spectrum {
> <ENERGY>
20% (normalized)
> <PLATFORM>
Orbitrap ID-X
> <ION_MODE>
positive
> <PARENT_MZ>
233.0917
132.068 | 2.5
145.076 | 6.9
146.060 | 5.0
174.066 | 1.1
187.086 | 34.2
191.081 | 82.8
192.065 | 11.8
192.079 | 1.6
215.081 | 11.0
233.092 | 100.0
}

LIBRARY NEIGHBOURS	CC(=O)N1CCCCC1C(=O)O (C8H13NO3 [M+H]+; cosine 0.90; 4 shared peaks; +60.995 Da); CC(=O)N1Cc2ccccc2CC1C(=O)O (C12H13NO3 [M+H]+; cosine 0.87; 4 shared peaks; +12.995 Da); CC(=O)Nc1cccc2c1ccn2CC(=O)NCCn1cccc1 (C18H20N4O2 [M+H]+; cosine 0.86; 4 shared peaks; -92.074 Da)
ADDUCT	[M+H]+
CANDIDATE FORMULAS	C10H14F2N2S (-0.7 ppm), C12H12N2O3 (-1.6 ppm), C7H12F4N2O2 (+4.0 ppm); 7 CHNOPSFCl formulas within 5 ppm
FORMULA	C12H12N2O3
RDBE	8
GROUPS	carboxylic acid; amide; benzene ring; indole
SMILES	CC(=O)Nc1cccc2c1ccn2CC(=O)O
NAME	2-(4-acetamido-1H-indol-1-yl)acetic acid
